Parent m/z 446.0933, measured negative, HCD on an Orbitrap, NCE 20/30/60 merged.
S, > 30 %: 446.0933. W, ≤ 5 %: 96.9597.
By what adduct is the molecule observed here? [M+Cl]-. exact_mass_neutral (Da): 411.1240. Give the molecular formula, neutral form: C16H21F4N3O3S.
